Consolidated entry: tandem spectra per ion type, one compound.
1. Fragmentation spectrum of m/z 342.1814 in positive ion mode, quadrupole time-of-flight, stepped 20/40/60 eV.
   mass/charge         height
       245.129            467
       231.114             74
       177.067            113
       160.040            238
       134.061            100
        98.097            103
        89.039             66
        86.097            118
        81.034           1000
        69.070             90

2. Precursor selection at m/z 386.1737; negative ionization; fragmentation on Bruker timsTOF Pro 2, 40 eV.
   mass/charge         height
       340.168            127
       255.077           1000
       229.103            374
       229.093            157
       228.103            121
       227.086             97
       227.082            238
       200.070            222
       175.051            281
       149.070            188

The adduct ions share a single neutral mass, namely 341.1741 from 342.1814 as [M+H]+; 341.1755 from 386.1737 as [M+HCOO]-.
Question: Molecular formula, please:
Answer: C19H23N3O3
Question: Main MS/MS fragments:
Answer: from the [M+HCOO]- precursor, 255.077 C14H11N2O3-; 227.082 C13H11N2O2-; 200.070 C12H10NO2-; 175.051 C9H7N2O2-; 149.070 C8H9N2O-
Question: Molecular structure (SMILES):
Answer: CC1CC(NC(=O)NCc2cccc(C(=O)NCc3ccco3)c2)C1
